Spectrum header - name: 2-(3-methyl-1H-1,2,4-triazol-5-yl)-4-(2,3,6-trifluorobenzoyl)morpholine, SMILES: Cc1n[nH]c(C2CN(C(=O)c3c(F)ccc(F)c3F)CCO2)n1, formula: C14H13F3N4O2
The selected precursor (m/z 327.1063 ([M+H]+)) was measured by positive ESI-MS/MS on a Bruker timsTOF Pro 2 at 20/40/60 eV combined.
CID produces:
strong (>30%): 159.0068 327.1070
medium (5-30%): 202.0483 131.0111 256.0701 244.0587 158.0221 238.0597 309.0969 240.0752
Ion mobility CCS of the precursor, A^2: 165.5
